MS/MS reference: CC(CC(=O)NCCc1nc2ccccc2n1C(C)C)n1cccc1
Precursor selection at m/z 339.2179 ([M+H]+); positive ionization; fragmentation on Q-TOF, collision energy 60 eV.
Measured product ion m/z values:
(78.034, 2) "C5H4N+", (92.050, 15) "C6H6N+", (94.066, 20) "C6H8N+", (119.062, 3) "C7H7N2+", (132.069, 4) "C8H8N2+", (133.077, 13) "C8H9N2+", (145.077, 100) "C9H9N2+", (147.089, 3)
CCS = 177.8
